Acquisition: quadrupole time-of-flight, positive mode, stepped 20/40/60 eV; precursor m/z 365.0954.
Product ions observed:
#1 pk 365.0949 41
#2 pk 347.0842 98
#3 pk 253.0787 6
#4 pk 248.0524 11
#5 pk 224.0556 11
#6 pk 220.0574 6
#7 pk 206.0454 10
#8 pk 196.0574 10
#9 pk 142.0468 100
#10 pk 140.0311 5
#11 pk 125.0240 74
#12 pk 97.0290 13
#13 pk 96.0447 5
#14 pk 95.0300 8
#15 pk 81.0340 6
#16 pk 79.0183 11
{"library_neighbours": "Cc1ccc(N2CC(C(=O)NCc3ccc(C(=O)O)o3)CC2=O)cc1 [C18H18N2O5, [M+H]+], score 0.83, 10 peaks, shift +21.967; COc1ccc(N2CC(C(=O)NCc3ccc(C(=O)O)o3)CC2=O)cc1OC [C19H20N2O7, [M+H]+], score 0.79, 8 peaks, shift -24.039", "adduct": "[M+H]+", "formula": "C17H14F2N2O5", "fragments": "347.0842 C17H13F2N2O4+, 253.0787 C12H11F2N2O2+, 224.0556 C10H10NO5+, 196.0574 C10H8F2NO+, 142.0468 C7H6F2N+, 140.0311 C7H4F2N+, 81.0340 C5H5O+, 79.0183 C5H3O+", "rdbe": "11", "name": "5-({[1-(2,4-difluorophenyl)-5-oxopyrrolidin-3-yl]formamido}methyl)furan-2-carboxylic acid", "smiles": "N1(c2ccc(F)cc2F)CC(C(=O)NCc2ccc(C(=O)O)o2)CC1=O"}
